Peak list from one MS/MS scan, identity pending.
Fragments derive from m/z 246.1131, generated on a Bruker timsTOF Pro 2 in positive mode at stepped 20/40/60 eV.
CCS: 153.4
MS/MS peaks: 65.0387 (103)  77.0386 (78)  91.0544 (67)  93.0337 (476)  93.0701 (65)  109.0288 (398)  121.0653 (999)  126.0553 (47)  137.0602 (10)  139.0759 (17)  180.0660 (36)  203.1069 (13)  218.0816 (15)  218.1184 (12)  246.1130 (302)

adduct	[M+H-CH3OH]+
neutral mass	277.1314
precursor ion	C14H16NO3+
formula	C15H19NO4
rdbe	7
groups	ester, amide, methoxy, furan
smiles	c1cc(C(=O)NC2C3CCC(C3)C2C(=O)OC)oc1C
